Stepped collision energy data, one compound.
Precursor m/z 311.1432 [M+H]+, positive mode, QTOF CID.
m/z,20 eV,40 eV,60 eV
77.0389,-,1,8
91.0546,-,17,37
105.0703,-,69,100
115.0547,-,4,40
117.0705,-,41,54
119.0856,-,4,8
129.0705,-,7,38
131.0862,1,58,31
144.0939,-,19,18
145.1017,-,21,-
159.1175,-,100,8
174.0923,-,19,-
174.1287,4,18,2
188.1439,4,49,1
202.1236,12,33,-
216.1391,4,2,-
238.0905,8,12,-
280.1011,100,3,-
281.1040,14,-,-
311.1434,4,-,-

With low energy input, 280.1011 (C14H18NO3S+) is the prominent product ion; with high energy input, 105.0703 (C8H9+) is.
- Formula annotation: C15H22N2O3S
- Structure, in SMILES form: CNS(=O)(=O)CC(=O)N1CCC(c2ccccc2C)CC1
